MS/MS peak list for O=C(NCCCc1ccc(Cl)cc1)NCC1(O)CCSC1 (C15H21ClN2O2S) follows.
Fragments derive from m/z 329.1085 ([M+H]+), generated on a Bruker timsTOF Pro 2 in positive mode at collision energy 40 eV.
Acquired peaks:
Tall [over 30%] at m/z 99.0266 [C5H7S+].
Medium [5 to 30%] at m/z 116.0534 [C5H10NS+] / 125.0156 [C7H6Cl+].
Short [up to 5%] at m/z 65.0389 [C5H5+] / 134.0643 [C5H12NOS+].
Collision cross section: 171.2
